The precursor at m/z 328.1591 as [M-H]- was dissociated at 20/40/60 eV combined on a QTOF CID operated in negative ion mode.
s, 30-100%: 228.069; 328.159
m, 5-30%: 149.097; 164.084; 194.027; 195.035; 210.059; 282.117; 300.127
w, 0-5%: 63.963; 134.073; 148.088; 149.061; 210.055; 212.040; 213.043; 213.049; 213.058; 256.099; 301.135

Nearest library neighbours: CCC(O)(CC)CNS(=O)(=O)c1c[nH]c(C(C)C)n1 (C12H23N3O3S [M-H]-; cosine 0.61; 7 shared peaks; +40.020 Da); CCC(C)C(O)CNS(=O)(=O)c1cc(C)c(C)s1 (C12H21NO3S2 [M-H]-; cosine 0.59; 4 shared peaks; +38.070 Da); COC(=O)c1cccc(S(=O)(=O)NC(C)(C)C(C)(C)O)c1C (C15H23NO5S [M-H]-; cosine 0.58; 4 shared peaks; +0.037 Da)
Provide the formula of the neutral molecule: C16H27NO4S
Assign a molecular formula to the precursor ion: C16H26NO4S-
Give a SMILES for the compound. CCOc1cc(C)c(C(C)C)cc1S(=O)(=O)NC(CC)CO
